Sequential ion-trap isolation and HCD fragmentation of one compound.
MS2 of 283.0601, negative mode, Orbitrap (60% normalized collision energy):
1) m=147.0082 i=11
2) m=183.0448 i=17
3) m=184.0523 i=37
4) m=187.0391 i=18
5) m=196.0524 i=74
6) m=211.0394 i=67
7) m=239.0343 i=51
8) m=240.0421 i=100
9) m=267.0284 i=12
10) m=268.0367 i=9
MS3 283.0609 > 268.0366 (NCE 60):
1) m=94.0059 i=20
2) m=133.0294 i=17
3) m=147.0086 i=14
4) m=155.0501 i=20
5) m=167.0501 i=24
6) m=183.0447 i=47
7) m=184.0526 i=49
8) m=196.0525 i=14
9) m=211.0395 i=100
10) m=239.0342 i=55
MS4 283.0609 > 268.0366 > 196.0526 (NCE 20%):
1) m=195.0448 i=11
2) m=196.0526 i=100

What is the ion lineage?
C16H11O5- -(CH3)-> C15H8O5-
ADDUCT	[M-H]-
FORMULA	C16H12O5
NAME	Glycitein
SMILES	c1cc(-c2coc3cc(O)c(OC)cc3c2=O)ccc1O
REPORTED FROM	Pueraria montana, Glycine max and 1 more
